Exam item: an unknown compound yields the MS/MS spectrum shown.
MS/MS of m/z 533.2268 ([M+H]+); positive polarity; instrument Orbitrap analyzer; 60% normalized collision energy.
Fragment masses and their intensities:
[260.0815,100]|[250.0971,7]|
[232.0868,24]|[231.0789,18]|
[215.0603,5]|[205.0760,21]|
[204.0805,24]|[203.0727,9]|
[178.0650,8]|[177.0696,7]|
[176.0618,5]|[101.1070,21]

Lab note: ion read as [M+H]+, so M = 533.2268 - 1.0073 = 532.2195 Da.
Elemental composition C29H27F3N6O (-0.6 ppm, RDBE 18), picked from 199 formulas within 5 ppm.
Diagnostic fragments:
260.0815 C16H10N3O+, loss of C13H18F3N3
232.0868 C15H10N3+, loss of C14H18F3N3O
215.0603 C15H7N2+, loss of C14H21F3N4O
101.1070 C5H13N2+, loss of C24H15F3N4O
Structure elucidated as n1cc(C#Cc2cc(C(=O)Nc3ccc(CN4CCN(C)CC4)c(C(F)(F)F)c3)ccc2C)cc2cn[nH]c12; its formula is C29H27F3N6O.
